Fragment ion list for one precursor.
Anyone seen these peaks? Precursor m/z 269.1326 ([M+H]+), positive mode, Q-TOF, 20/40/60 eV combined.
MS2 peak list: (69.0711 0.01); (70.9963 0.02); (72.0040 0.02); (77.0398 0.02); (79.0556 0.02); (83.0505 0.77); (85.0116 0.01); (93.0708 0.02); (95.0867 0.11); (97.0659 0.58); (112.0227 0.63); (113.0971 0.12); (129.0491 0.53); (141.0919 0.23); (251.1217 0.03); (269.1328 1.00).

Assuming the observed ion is [M+H]+, M is 269.1326 - 1.0073 = 268.1253 Da.
At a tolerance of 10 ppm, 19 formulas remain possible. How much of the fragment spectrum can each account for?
C10H21FN2O3S -1.4 ppm, 78%
C13H20N2O2S +2.9 ppm, 100%
C11H22FO4P +5.0 ppm, 78%
C10H18F2N2O4 +6.9 ppm, 78%
m/z 112.0227 cannot arise from C11H22FO4P, but from C13H20N2O2S it is readily C5H6NS+.
Formula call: C13H20N2O2S | +2.9 ppm | RDBE 5
Going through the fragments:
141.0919 C8H13O2+, loss of C5H8N2S
129.0491 C5H9N2S+, loss of C8H12O2
112.0227 C5H6NS+, loss of C8H15NO2
97.0659 C6H9O+, loss of C7H12N2OS
83.0505 C5H7O+, loss of C8H14N2OS
ID: Cc1csc(CNC(=O)C(C)C2CCOCC2)n1  FORMULA: C13H20N2O2S
